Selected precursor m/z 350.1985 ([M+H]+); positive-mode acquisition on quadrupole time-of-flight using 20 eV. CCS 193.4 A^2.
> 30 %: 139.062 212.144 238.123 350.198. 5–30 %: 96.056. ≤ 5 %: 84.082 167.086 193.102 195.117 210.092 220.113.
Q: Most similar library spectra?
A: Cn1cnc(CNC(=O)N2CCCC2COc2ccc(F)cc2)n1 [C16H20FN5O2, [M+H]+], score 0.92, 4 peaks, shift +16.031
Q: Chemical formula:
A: C20H23N5O
Q: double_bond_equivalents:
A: 12
Q: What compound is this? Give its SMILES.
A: c1ccc2cccc(C3CCN(C(=O)NCc4ncn(C)n4)CC3)c2c1
